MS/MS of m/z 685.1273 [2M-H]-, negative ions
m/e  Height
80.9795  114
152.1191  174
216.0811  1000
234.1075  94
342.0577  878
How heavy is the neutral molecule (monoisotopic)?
343.0660
Suggest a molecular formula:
C13H17N3O4S2
Which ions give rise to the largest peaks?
216.0811 C8H14N3O2S-, 152.1191 C8H14N3-, 80.9795 C4HS-
Structure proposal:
c1cn(CCC(C)C)nc1NS(=O)(=O)c1cc(C(=O)O)cs1
Which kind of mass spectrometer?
Bruker timsTOF Pro 2
Collision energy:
40 eV
Collision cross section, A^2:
235.4
